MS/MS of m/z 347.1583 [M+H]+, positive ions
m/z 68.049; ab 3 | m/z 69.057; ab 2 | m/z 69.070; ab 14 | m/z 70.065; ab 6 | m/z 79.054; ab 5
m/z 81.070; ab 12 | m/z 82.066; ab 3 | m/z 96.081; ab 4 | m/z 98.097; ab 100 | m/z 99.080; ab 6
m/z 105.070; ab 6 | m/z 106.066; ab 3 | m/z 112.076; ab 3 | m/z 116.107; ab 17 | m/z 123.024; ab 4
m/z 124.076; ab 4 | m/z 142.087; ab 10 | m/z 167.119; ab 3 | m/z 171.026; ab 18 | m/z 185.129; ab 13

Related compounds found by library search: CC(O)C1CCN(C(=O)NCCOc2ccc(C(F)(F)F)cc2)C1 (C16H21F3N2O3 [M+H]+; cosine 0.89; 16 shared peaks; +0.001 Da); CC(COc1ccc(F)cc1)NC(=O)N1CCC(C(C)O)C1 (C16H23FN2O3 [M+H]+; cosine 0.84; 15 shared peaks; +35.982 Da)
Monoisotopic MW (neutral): 346.1504
Molecular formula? C16H21F3N2O3
Precursor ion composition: C16H22F3N2O3+
Annotate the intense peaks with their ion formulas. 185.129 C9H17N2O2+; 116.107 C6H14NO+; 98.097 C6H12N+; 81.070 C6H9+; 69.070 C5H9+
Characteristic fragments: 70.065 = pyrrolinium (proline/pyrrolidine immonium)
Proposed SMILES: CC(O)C1CCN(C(=O)NCCOc2cccc(C(F)(F)F)c2)C1
Instrument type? Bruker timsTOF Pro 2
CE: 40 eV
CCS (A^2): 182.2
